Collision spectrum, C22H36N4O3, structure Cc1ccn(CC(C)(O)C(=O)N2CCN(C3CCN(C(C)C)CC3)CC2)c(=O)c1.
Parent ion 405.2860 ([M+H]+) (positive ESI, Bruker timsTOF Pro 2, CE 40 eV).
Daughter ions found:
(84.082,5);(110.061,5);(126.128,30);(166.087,100);(194.082,14)
Ion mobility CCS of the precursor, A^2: 198.2
